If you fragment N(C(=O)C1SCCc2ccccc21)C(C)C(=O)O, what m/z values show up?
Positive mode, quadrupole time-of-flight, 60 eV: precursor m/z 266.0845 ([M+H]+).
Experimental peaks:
115.0547, 100 | 116.0624, 36 | 134.0192, 18 | 149.0428, 13 | 91.0547, 4 | 89.0392, 3
CCS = 154.6
